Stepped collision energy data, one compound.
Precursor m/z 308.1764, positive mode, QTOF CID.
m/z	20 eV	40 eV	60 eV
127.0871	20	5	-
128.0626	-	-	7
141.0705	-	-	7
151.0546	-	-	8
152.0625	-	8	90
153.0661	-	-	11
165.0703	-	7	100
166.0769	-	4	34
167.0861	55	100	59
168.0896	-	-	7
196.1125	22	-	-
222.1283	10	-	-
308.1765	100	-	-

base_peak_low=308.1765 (C19H22N3O+); base_peak_high=165.0703 (C13H9+)
Name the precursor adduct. [M+H]+. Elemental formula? C19H21N3O. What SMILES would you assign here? O=C1NCCN1C1CN(Cc2cccc(-c3ccccc3)c2)C1.
